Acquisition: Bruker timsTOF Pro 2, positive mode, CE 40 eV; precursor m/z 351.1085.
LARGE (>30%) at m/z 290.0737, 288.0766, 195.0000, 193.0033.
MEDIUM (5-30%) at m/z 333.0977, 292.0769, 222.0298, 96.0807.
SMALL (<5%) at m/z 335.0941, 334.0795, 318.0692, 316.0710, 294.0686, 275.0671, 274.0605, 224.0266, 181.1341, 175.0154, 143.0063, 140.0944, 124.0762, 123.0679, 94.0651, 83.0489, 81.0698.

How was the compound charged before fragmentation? [M+H]+
Formula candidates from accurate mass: C15H18ClF3N2O2 (+1.0 ppm), C17H22Cl2F2O (-1.0 ppm), C10H18N6O6S (+1.1 ppm), C10H19ClN8O2S (-8.0 ppm); 104 CHNOPSFCl formulas within 10 ppm
Give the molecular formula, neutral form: C15H18ClF3N2O2
The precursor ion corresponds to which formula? C15H19ClF3N2O2+
Which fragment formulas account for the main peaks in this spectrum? 333.0977 C15H17ClF3N2O+, 292.0769 C15H14ClFN2O+, 288.0766 C14H14ClF3N+, 222.0298 C9H8ClF3N+, 193.0033 C8H5ClF3+, 140.0944 C7H12N2O+, 124.0762 C7H10NO+, 96.0807 C6H10N+
Double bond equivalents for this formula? 6
Substructure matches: amide; alcohol; tertiary amine; benzene ring; piperidine; trifluoromethyl; aryl chloride
Top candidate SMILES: NC(=O)CC1(O)CCCN(Cc2cc(C(F)(F)F)ccc2Cl)C1
